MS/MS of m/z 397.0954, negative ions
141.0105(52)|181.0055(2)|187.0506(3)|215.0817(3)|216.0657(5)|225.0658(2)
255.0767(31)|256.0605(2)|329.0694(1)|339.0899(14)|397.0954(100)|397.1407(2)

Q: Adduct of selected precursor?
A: [M-H]-
Q: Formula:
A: C21H19ClN2O4
Q: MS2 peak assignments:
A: 339.0899 C19H16ClN2O2-, 255.0767 C14H11N2O3-, 187.0506 C10H7N2O2-, 141.0105 C7H6ClO-
Q: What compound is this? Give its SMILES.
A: Cc1ccc(NC(=O)c2ccco2)cc1NC(=O)COc1ccc(Cl)cc1C
Q: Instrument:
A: Orbitrap ID-X
Q: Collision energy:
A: 20% (normalized)
